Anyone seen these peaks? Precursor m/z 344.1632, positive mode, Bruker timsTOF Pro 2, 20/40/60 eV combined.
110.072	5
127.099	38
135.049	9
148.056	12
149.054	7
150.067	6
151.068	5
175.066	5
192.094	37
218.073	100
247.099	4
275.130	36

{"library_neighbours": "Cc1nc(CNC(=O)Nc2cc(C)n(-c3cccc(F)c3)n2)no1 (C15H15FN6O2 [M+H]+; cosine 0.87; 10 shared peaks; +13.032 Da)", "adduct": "[M+H]+", "neutral_mass": "343.1557", "formula": "C16H18FN7O", "precursor_ion": "C16H19FN7O+", "fragments": "275.130 C14H16FN4O+; 247.099 C12H12FN4O+; 218.073 C11H9FN3O+; 192.094 C10H11FN3+; 175.066 C10H8FN2+; 150.067 C7H8N3O+; 127.099 C5H11N4+", "smiles": "Cc1cc(NC(=O)NCCCn2ccnn2)nn1-c1cccc(F)c1", "name": "3-[1-(3-fluorophenyl)-5-methyl-1H-pyrazol-3-yl]-1-[3-(1H-1,2,3-triazol-1-yl)propyl]urea"}
